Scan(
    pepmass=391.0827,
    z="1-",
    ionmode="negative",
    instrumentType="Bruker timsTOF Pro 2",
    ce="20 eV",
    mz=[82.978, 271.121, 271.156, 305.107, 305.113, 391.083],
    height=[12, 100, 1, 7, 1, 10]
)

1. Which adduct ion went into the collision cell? [M+Cl]-
2. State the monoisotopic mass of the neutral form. 356.1119
3. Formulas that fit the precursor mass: C15H18F2N4O2S (+4.1 ppm), C8H18F5N6O2P (-4.5 ppm), C15H16N8OS (-9.8 ppm); 98 CHNOPSFCl formulas within 10 ppm
4. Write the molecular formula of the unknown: C15H18F2N4O2S
5. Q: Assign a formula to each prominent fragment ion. 305.107 C14H17N4O2S-; 271.121 C14H15N4O2-; 82.978 CHF2S-
6. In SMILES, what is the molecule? CC(C)NC(=O)CNC(=O)Cn1c(SC(F)F)nc2ccccc21
